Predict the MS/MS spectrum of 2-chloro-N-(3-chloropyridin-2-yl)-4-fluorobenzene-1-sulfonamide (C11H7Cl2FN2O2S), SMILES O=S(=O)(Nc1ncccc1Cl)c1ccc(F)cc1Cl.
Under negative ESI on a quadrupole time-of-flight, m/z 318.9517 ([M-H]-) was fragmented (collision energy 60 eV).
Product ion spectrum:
peak_mz|rel_int|label
89.014|14|C5HN2-
91.030|100|C5H3N2-
124.992|43|C5H2ClN2-
127.007|18|
136.020|4|
144.002|3|
163.029|24|
181.019|13|
183.031|5|
183.037|35|
